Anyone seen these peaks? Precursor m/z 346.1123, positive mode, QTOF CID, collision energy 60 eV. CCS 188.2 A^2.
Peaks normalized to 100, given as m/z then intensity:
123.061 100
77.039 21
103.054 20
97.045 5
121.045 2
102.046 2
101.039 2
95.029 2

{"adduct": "[M+H]+", "neutral_mass": "345.1044", "precursor_ion": "C18H18ClFN3O+", "fragments": "123.061 C8H8F+; 103.054 C8H7+; 77.039 C6H5+", "diagnostic_ions": "77.039 = phenyl", "formula": "C18H17ClFN3O", "rdbe": "11", "groups": "secondary amine; benzene ring; aryl fluoride; aryl chloride", "smiles": "Cc1cc(CNC(C)c2noc(-c3ccc(Cl)cc3)n2)ccc1F"}
